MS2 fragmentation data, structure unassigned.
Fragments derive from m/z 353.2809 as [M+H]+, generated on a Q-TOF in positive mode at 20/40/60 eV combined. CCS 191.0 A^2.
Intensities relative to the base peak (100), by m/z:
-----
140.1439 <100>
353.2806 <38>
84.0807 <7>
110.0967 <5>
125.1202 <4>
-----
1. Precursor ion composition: C20H37N2O3+
2. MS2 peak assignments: 140.1439 C9H18N+; 125.1202 C8H15N+; 110.0967 C7H12N+; 84.0807 C5H10N+
3. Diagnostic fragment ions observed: 84.0807 = tetrahydropyridinium (piperidine type)
4. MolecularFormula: C20H36N2O3
5. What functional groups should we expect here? amide; tertiary amine; piperidine
6. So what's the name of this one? N-{3-ethoxy-7-oxaspiro[3.5]nonan-1-yl}-3-methyl-2-(piperidin-1-yl)butanamide
7. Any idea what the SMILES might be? CCOC1CC(NC(=O)C(C(C)C)N2CCCCC2)C12CCOCC2
